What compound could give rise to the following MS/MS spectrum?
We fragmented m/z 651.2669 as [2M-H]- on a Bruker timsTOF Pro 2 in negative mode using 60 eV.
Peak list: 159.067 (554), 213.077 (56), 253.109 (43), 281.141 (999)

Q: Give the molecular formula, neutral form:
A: C17H18N4O3
Q: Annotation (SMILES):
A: O=C(O)C1(C(=O)Nc2cccc(-c3nnc[nH]3)c2)CC2(CCC2)C1
